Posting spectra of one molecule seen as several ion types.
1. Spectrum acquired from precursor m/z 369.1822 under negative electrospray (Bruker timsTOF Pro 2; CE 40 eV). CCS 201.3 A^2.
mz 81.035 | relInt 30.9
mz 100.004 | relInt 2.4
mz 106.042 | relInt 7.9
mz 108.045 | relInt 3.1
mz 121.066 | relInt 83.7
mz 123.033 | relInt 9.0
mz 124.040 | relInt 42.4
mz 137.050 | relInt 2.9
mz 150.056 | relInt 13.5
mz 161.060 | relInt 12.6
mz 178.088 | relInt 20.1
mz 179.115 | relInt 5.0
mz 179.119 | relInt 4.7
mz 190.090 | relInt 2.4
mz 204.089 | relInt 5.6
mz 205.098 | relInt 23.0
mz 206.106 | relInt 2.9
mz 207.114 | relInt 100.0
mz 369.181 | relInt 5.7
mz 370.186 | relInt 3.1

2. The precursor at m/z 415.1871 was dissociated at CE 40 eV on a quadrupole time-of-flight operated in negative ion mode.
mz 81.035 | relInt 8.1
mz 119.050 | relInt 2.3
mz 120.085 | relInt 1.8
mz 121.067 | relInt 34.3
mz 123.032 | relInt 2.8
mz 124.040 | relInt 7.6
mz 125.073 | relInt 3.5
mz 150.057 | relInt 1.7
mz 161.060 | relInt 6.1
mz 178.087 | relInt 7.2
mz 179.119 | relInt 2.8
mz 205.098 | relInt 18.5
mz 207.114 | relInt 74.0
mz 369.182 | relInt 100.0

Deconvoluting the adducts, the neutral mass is 370.1895 from 369.1822 as [M-H]-; 370.1889 from 415.1871 as [M+HCOO]-.
Formula:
C21H26N2O4
Annotated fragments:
from the [M+HCOO]- precursor, 369.182 C21H25N2O4-, 207.114 C11H15N2O2-, 205.098 C11H13N2O2-, 121.067 C8H9O-, 81.035 C5H5O-
Predicted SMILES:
CCc1ccccc1OCC(=O)N1CCC(NC(=O)c2ccoc2C)CC1
